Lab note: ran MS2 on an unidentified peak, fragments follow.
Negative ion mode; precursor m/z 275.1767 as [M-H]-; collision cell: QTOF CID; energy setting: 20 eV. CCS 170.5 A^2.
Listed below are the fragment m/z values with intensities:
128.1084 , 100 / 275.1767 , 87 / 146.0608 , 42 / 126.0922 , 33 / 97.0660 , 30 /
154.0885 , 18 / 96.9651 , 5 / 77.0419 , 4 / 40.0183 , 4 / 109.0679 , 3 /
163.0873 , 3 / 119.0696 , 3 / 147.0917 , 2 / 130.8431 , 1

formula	C16H24N2O2
groups	alcohol, urea, benzene ring
smiles	CC(NC(=O)NCC1CCCCC1O)c1ccccc1
name	3-{[(1S,2R)-2-hydroxycyclohexyl]methyl}-1-[(1R)-1-phenylethyl]urea
